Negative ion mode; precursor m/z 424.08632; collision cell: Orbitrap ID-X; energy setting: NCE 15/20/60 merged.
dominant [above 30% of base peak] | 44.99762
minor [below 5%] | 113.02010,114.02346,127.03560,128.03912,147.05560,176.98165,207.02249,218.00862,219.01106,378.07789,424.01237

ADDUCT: [M+HCOO]-
NEUTRAL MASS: 379.0870
FORMULA: C16H18ClN5O2S
SMILES: C1(CC(=O)N2CC(Cn3cc(Cl)cn3)C2)CSc2ncc(C)c(=O)n21
